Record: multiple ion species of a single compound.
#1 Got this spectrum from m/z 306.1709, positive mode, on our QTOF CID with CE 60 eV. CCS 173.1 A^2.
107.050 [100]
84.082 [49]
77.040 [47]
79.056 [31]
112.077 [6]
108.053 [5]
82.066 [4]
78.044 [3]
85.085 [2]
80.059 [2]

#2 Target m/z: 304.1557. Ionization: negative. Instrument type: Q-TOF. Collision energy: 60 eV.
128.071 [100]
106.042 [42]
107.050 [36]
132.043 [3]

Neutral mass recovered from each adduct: 305.1636 from 306.1709 as [M+H]+, 305.1630 from 304.1557 as [M-H]-.
FORMULA	C17H23NO4
FRAGMENTS	from the [M-H]- precursor, 128.071 C6H10NO2-; 107.050 C7H7O-; 106.042 C7H6O-
SMILES	CC(C)Oc1ccccc1CC(=O)N1CCC(C)(C(=O)O)C1
